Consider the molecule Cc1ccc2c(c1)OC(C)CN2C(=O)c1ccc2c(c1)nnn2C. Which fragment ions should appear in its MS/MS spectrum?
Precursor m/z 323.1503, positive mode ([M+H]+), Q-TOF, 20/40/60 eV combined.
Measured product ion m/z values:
77.0397	2	C6H5+
104.0502	13	C7H6N+
117.0221	3
132.0459	27	C8H6NO+
133.0643	41	C9H9O+
160.0515	27	C8H6N3O+
162.0920	4	C10H12NO+
253.1098	5	C14H13N4O+
281.1040	2	C15H13N4O2+
323.1518	100	C18H19N4O2+
Ion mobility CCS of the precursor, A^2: 179.5
